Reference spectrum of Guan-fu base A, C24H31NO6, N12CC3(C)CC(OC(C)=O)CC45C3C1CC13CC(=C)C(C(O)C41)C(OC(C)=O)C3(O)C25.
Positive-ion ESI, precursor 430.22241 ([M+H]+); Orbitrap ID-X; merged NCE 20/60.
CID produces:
93.06959 [4] C7H9+
105.06957 [8]
121.10087 [3]
131.08532 [3]
144.08051 [20]
149.09581 [3]
158.09620 [3] C11H12N+
264.17464 [25] C19H22N+
282.18560 [6] C19H24NO+
292.16983 [26] C20H22NO+
310.18033 [16] C20H24NO2+
324.19577 [6] C21H26NO2+
352.19067 [4] C22H26NO3+
370.20110 [7] C22H28NO4+
430.22215 [100] C24H32NO6+
